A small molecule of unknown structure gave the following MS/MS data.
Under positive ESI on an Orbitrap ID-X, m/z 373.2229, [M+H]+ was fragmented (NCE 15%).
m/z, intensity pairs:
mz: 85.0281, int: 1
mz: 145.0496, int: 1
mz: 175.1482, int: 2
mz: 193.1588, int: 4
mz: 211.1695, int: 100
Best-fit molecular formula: C19H32O7. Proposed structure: C(O)C1OC(OC(C)CCC2=C(C)C(=O)CCC2(C)C)C(O)C(O)C1O. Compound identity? Megastigm-5-en-4-one 9-glucoside. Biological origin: Lamium album.
